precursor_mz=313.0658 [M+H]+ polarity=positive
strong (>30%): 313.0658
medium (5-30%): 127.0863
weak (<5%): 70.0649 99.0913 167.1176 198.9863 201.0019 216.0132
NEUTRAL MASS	312.0586
FORMULA	C12H17BrN4O
FRAGMENTS	198.9863 C7H8BrN2+, 127.0863 C6H11N2O+
SMILES	C1C(Cn2cc(Br)cn2)CN1C1CCCNC1=O
INSTRUMENT	Orbitrap ID-X
COLLISION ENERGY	20% (normalized)
